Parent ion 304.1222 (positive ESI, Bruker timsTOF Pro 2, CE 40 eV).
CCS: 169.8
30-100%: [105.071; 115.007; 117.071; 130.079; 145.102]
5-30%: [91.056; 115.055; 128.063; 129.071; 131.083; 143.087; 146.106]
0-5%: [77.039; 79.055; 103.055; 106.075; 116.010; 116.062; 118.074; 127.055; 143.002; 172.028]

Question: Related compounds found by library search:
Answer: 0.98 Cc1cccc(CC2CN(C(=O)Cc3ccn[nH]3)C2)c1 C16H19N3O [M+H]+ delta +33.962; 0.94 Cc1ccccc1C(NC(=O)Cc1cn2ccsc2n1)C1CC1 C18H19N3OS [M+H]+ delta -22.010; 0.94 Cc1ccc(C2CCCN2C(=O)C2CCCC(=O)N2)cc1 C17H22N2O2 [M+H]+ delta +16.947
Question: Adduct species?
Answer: [M+H]+
Question: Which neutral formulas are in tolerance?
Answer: C11H15F2N5O3 (+2.1 ppm), C15H23Cl2NO (-2.5 ppm), C16H18ClN3O (+3.6 ppm), C12H24Cl2FNO2 (-6.2 ppm); 34 CHNOPSFCl formulas within 10 ppm
Question: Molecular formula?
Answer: C16H18ClN3O
Question: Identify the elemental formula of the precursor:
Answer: C16H19ClN3O+
Question: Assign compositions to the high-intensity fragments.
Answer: 145.102 C11H13+; 130.079 C10H10+; 117.071 C9H9+; 115.007 C4H4ClN2+; 105.071 C8H9+
Question: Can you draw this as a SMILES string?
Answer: Cc1cccc(C2CCCN2C(=O)Cn2cc(Cl)cn2)c1
